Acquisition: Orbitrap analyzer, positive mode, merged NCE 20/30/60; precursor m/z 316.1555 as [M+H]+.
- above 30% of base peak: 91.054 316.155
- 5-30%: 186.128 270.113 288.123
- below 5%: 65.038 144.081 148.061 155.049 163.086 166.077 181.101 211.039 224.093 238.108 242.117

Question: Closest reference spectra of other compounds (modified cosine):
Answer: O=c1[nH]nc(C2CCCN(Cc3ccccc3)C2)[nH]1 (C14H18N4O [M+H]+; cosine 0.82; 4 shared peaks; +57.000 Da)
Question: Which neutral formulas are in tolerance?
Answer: C15H22FNO5 (+0.1 ppm), C19H17N5 (-0.5 ppm), C12H23F2NO6 (-3.6 ppm), C18H21NO4 (+3.7 ppm), C10H26ClN5O2S (-4.3 ppm); 18 CHNOPSFCl formulas within 5 ppm
Question: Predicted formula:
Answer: C19H17N5
Question: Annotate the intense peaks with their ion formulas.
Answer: 238.108 C13H12N5+, 224.093 C12H10N5+, 181.101 C14H13+, 148.061 C6H6N5+, 91.054 C7H7+
Question: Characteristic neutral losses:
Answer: C6H6 (benzene) to 238.108; C7H8 (toluene) to 224.093
Question: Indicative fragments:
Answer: 91.054 = benzyl/tropylium
Question: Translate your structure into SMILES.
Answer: N#Cc1cnc(N(Cc2ccccc2)Cc2ccccc2)nc1N
